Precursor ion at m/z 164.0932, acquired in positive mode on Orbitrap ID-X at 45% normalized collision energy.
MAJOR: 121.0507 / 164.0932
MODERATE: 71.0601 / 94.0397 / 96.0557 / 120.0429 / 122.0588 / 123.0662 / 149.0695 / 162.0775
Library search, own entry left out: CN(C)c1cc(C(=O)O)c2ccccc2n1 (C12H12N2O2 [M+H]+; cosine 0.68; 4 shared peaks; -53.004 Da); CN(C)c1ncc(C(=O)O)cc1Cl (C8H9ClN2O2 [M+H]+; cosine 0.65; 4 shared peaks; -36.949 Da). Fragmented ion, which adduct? [M+H]+. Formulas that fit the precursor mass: C7H9N5 (+0.8 ppm). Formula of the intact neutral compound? C7H9N5. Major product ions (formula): 149.0695 C6H7N5+; 121.0507 C5H5N4+; 120.0429 C5H4N4+. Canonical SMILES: CN(C)c1ncnc2nc[nH]c12. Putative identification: 6-dimethylaminopurine.
